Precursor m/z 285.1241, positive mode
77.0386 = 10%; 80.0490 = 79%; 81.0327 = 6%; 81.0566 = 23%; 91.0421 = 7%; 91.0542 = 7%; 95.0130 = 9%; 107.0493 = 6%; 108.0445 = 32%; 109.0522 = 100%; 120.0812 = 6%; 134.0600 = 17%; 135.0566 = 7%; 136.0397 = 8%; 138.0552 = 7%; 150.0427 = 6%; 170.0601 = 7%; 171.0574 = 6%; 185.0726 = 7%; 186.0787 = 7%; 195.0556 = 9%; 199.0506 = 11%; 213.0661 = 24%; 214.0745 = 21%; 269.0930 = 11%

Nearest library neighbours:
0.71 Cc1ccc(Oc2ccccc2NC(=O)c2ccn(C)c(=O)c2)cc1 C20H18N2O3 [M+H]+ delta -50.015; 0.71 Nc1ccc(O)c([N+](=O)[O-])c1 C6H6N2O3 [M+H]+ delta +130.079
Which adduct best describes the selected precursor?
[M+H]+
Enter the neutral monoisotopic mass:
284.1161
Formulas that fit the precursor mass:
C9H22ClN4O2P (-0.2 ppm), C16H16N2O3 (+2.6 ppm), C15H21ClO3 (-3.9 ppm), C11H17ClN6O (+5.6 ppm), C14H13FN6 (-6.2 ppm); 31 CHNOPSFCl formulas within 10 ppm
What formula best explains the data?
C16H16N2O3
Peak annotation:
269.0930 C15H13N2O3+; 214.0745 C12H10N2O2+; 213.0661 C12H9N2O2+; 134.0600 C8H8NO+; 109.0522 C6H7NO+; 108.0445 C6H6NO+; 81.0566 C5H7N+; 80.0490 C5H6N+
Are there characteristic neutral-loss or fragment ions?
77.0386 = phenyl
Rings/DBs:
10
Functional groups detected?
amide, benzene ring, pyridine
In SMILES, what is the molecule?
Cc1ccc2c(c1)OCCN2C(=O)c1ccc(=O)n(C)c1
Instrument:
Bruker timsTOF Pro 2
Which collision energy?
60 eV
Collision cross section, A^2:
167.6
